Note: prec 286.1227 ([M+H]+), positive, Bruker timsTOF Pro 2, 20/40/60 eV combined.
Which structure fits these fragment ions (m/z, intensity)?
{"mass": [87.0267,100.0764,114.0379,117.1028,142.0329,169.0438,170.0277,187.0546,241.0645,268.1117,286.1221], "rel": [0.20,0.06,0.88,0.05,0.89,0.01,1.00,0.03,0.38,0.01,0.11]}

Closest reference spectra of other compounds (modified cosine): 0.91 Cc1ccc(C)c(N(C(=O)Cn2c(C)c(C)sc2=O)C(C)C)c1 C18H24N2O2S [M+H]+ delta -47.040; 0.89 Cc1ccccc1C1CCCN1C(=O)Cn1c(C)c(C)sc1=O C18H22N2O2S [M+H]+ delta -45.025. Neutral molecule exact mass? 285.1147. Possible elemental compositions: C20H15NO (+0.2 ppm), C12H16F5NO (+0.8 ppm), C12H19N3O3S (+2.5 ppm); 28 CHNOPSFCl formulas within 10 ppm. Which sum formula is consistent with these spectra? C12H19N3O3S. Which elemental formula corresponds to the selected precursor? C12H20N3O3S+. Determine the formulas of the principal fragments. 241.0645 C10H13N2O3S+; 170.0277 C7H8NO2S+; 142.0329 C6H8NOS+; 114.0379 C5H8NS+; 100.0764 C5H10NO+. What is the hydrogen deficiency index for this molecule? 5. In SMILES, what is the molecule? N(CCC(=O)N(C)C)C(=O)Cn1c(C)c(C)sc1=O.
